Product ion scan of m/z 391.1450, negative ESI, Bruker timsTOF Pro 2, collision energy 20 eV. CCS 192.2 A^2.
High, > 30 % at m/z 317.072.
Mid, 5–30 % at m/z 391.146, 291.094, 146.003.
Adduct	[M-H]-
Neutral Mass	392.1518
Formula	C18H24N4O4S
Precursor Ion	C18H23N4O4S-
Fragments	317.072 C14H13N4O3S-; 291.094 C13H15N4O2S-; 146.003 C3H4N3O2S-
Neutral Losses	C5H8O2 (a Boc group, as isobutene + CO2) to 291.094
Smiles	CC(C)(C)OC(=O)NCc1ccc2c(c1)CCC2NS(=O)(=O)c1cn[nH]c1
